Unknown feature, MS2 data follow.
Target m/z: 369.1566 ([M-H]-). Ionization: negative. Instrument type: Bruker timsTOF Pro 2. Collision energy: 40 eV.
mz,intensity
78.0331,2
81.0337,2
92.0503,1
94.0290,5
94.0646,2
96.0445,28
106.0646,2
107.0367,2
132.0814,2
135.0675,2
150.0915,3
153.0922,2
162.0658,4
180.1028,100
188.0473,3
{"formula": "C19H22N4O4", "groups": "urea, furan, pyrazole", "smiles": "Cn1nc(-c2ccco2)cc1NC(=O)N(Cc1ccco1)CC1CCCO1"}
